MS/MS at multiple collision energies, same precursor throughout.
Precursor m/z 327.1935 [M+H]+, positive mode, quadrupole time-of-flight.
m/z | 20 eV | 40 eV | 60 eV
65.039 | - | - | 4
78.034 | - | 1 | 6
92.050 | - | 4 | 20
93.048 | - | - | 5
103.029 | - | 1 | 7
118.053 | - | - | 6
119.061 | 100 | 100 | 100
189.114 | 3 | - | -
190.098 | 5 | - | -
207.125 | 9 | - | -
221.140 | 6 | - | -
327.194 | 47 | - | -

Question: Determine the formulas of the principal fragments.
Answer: 119.061 C7H7N2+; 92.050 C6H6N+
Question: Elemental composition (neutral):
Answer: C17H22N6O
Question: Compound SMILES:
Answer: Cn1cc(CNCC2CCC(c3nc(C4CC4)n[nH]3)O2)cc1C#N
